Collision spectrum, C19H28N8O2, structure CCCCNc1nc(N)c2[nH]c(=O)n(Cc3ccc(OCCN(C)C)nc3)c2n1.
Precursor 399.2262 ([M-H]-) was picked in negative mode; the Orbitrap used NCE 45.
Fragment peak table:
120.031 6 C4H2N5-
122.023 28
163.037 16 C5H3N6O-
164.045 12 C5H4N6O-
177.053 5 C6H5N6O-
205.120 24 C9H13N6-
220.107 100 C9H12N6O-
221.115 30 C9H13N6O-
270.074 30 C11H8N7O2-
328.150 5
342.155 23 C15H18N8O2-
399.226 30 C19H27N8O2-
